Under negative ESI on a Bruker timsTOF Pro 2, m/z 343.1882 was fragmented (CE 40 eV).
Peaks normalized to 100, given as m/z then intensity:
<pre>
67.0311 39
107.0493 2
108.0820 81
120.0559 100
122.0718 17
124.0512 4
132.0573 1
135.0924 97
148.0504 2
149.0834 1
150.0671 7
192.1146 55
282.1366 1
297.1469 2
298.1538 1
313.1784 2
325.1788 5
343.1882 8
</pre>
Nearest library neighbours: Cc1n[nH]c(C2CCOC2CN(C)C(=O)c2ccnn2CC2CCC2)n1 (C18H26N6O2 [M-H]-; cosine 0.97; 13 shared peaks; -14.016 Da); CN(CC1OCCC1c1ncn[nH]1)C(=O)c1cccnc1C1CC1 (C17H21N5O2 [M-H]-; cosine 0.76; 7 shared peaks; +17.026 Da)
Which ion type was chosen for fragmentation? [M-H]-
Formulas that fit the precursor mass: C17H24N6O2 (-1.7 ppm), C11H26F2N6O4 (-8.4 ppm), C20H28N2OS (+9.4 ppm); 38 CHNOPSFCl formulas within 10 ppm
Which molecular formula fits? C17H24N6O2
Which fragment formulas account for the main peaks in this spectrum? 325.1788 C17H21N6O-; 192.1146 C10H14N3O-; 150.0671 C7H8N3O-; 135.0924 C8H11N2-; 124.0512 C5H6N3O-; 122.0718 C6H8N3-; 120.0559 C6H6N3-; 67.0311 C3H3N2-
Count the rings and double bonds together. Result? 9
Which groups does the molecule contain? amide; pyrazole
Structure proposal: CN(CC1OCCC1c1ncn[nH]1)C(=O)c1ccnn1CC1CCC1
